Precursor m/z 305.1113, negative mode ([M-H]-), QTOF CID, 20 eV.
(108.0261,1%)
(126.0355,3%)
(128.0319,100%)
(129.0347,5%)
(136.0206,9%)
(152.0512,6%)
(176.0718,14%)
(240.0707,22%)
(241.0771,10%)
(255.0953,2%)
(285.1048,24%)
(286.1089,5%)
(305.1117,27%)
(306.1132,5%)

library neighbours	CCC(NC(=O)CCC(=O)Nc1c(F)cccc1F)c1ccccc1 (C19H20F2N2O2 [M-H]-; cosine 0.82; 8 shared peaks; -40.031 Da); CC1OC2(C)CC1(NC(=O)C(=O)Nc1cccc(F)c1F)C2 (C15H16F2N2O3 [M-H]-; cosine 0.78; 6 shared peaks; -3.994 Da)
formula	C16H16F2N2O2
fragments	285.1048 C16H14FN2O2-; 240.0707 C14H9FN2O-; 176.0718 C10H10NO2-; 136.0206 C7H3FNO-; 128.0319 C6H4F2N-
neutral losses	FH (hydrogen fluoride) to 285.1048
smiles	O=C(CN(CCO)c1ccccc1)Nc1ccc(F)cc1F
